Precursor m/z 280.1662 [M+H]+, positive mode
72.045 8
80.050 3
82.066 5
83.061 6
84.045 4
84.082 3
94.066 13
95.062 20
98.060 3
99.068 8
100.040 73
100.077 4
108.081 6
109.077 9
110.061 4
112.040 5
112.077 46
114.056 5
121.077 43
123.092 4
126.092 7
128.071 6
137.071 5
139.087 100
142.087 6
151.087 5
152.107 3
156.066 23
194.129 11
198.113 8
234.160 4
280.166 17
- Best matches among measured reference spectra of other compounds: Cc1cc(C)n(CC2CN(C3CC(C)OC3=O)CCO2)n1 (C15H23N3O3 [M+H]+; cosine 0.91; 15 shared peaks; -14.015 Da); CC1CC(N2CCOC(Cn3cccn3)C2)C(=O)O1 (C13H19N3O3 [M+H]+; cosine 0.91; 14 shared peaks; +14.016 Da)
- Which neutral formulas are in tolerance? C14H21N3O3 (+2.3 ppm), C12H26NO4P (-3.7 ppm), C12H18FN7 (-6.6 ppm), C14H21F4N (-7.5 ppm); 11 CHNOPSFCl formulas within 10 ppm
- Neutral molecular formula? C14H21N3O3
- Fragment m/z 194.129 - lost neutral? C4H6O2
- Annotated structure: CC1CC(N2CCOC(Cn3cc(C)cn3)C2)C(=O)O1
- Instrument: Bruker timsTOF Pro 2
- CE: 40 eV
- CCS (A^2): 159.4
